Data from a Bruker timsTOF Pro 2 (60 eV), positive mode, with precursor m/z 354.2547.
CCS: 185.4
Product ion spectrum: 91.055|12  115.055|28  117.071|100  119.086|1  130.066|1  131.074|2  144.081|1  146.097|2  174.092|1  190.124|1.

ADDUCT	[M+H]+
NEUTRAL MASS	353.2467
CANDIDATE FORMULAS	C22H31N3O (+2.0 ppm), C20H36NO2P (-2.7 ppm), C17H31F4N3 (+5.7 ppm), C16H36ClN3O3 (+8.2 ppm); 17 CHNOPSFCl formulas within 10 ppm
FORMULA	C22H31N3O
PRECURSOR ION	C22H32N3O+
FRAGMENTS	117.071 C9H9+, 115.055 C9H7+, 91.055 C7H7+
DIAGNOSTIC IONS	91.055 = benzyl/tropylium
RDBE	9
SMILES	N(CC1(N)C2CC3CC(C2)CC1C3)C(=O)N(C)C1Cc2ccccc2C1
